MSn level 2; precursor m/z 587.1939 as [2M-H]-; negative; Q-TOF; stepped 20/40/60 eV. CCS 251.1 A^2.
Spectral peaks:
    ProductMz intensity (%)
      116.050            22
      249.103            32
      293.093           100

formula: C17H14N2O3
smiles: Cc1ccc(C(=O)O)cc1NC(=O)c1ccc2cc[nH]c2c1
